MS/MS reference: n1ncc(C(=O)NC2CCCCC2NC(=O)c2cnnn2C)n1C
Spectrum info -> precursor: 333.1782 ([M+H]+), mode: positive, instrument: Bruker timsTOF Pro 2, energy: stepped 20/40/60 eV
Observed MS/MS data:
strong (>30%): 82.031 333.179 [C14H21N8O2+]
medium (5-30%): 81.070 [C6H9+] 84.056 [C3H6N3+] 98.096 [C6H12N+] 110.035 [C4H4N3O+] 141.103 [C7H13N2O+] 207.124 [C10H15N4O+] 224.151 [C10H18N5O+] 250.130 [C11H16N5O2+]
weak (<5%): 79.054 [C6H7+] 99.055 110.097 [C7H12N+] 127.061 [C4H7N4O+] 151.123 152.119 203.082 234.135 [C11H16N5O+]
